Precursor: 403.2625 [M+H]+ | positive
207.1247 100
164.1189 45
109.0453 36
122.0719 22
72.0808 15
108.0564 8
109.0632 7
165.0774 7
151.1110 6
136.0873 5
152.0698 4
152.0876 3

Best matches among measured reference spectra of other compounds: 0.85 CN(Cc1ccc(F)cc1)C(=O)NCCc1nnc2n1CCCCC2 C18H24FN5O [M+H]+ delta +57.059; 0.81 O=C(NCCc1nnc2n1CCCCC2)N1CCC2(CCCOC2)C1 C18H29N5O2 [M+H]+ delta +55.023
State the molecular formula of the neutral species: C21H31FN6O
Product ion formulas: 207.1247 C10H15N4O+; 109.0453 C7H6F+; 72.0808 C4H10N+
functional_groups: tertiary amine, urea, benzene ring, aryl fluoride
Structure, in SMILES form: c1cc(F)ccc1CN(CCN(C)C)C(=O)NCCc1nnc2n1CCCCC2
Instrument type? Bruker timsTOF Pro 2
Which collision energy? 60 eV
CCS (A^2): 191.0
